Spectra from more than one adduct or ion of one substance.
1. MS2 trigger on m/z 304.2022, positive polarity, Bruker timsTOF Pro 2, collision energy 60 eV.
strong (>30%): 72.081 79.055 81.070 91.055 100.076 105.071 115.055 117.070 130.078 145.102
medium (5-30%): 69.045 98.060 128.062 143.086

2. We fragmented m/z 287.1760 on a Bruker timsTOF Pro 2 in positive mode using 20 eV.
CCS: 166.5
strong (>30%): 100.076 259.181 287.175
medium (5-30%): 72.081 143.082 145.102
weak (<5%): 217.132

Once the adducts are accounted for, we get 303.1949 from 304.2022 as [M+H]+; 303.1953 from 287.1760 as [M+H-NH3]+.
Formula	C17H25N3O2
Fragments	from the [M+H-NH3]+ precursor, 259.181 C16H23N2O+, 145.102 C11H13+, 143.082 C6H11N2O2+, 100.076 C5H10NO+, 72.081 C4H10N+
Smiles	O=C(N)C(C)(C)CNC(=O)NCC1(C)Cc2ccccc2C1
Name	2,2-dimethyl-3-({[(2-methyl-2,3-dihydro-1H-inden-2-yl)methyl]carbamoyl}amino)propanamide
